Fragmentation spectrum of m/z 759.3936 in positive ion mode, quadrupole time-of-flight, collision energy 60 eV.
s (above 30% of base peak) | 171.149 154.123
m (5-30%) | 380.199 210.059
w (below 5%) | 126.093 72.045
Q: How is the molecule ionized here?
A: [2M+H]+
Q: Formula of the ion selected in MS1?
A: C38H59N6O6S2+
Q: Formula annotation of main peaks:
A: 380.199 C19H30N3O3S+, 171.149 C9H19N2O+, 154.123 C9H16NO+
Q: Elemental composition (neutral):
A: C19H29N3O3S
Q: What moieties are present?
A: amide, secondary amine, sulfonamide, benzene ring
Q: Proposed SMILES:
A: CN(C)C(=O)C1CCCC(NC2CCCc3ccc(S(N)(=O)=O)cc32)C1
